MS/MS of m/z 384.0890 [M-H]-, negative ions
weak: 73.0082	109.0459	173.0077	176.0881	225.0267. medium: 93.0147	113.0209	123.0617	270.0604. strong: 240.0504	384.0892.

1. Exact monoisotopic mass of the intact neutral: 385.0959
2. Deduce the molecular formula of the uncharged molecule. C18H18F3NO3S
3. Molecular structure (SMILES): Cc1cc(S(=O)(=O)NC2(c3ccc(F)cc3F)CCOCC2)ccc1F
4. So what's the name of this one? N-[4-(2,4-difluorophenyl)oxan-4-yl]-4-fluoro-3-methylbenzene-1-sulfonamide
5. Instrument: Bruker timsTOF Pro 2
6. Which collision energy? stepped 20/40/60 eV
7. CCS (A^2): 177.8
